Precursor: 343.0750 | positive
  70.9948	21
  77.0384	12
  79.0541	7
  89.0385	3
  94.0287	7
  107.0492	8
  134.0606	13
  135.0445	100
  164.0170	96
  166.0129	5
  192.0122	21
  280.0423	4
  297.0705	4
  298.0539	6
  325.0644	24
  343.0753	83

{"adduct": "[M+H]+", "candidate_formulas": "C11H13F3N2O7 (+0.7 ppm), C17H14N2O4S (+0.9 ppm), C11H20Cl2N4O2S (-2.0 ppm); 111 CHNOPSFCl formulas within 10 ppm", "formula": "C17H14N2O4S", "rdbe": "12", "smiles": "O=C(Cc1csc(-c2ccoc2)n1)NCc1cccc(C(=O)O)c1", "name": "3-({2-[2-(furan-3-yl)-1,3-thiazol-4-yl]acetamido}methyl)benzoic acid", "instrument": "Bruker timsTOF Pro 2", "collision_energy": "20/40/60 eV combined", "ccs": "176.6"}
